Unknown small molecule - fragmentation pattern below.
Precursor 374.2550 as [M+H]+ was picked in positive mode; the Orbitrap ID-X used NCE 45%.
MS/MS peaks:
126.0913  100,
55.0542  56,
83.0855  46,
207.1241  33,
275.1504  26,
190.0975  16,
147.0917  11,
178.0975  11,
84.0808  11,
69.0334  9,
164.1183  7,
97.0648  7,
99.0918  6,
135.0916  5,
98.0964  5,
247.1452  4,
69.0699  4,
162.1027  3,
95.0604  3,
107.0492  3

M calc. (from [M+H]+): 374.2550 - 1.0073 = 373.2477 Da
5 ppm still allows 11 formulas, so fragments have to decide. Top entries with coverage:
C20H31N5O2 -0.1 ppm, 100%
C20H39NOS2 +1.1 ppm, 81%
C17H32FN5O3 -3.2 ppm, 72%
C19H35NO6 +3.4 ppm, 65%
C18H36N3O3P -4.6 ppm, 72%
A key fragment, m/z 190.0975, matches C10H12N3O+ derived from C20H31N5O2 and has no counterpart in C20H39NOS2.
The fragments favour C20H31N5O2 (-0.1 ppm; RDBE 8).
Consistent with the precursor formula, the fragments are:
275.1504 C14H19N4O2+, loss of C6H13N
207.1241 C10H15N4O+, loss of C10H17NO
190.0975 C10H12N3O+, loss of C10H20N2O
178.0975 C9H12N3O+, loss of C11H20N2O
147.0917 C9H11N2+, loss of C11H21N3O2
126.0913 C7H12NO+, loss of C13H20N4O
84.0808 C5H10N+, loss of C15H22N4O2; tetrahydropyridinium (piperidine type)
83.0855 C6H11+, loss of C14H21N5O2
55.0542 C4H7+, loss of C16H25N5O2
Each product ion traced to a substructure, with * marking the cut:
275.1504 *C(=O)N1CC(CNC(=O)C2CC2)C(c2cncn2C)C1
190.0975 *CC1CN(C(*)=O)CC1c1cncn1C
178.0975 *C(=O)N1CC(*)C(c2cncn2C)C1
126.0913 *C(=O)N1CCC(C)CC1
All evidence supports C20H31N5O2 with the connectivity CC1CCN(C(=O)N2CC(CNC(=O)C3CC3)C(c3cncn3C)C2)CC1.
